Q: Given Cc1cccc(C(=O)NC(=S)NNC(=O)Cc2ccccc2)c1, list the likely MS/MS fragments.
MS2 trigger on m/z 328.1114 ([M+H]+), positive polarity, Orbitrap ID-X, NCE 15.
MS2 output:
BEGIN PEAKS
(75.001;93)
(91.054;207)
(119.049;704)
(136.076;39)
(150.037;51)
(151.086;242)
(178.032;49)
(192.059;245)
(193.043;34)
(210.069;1000)
(328.110;76)
END PEAKS
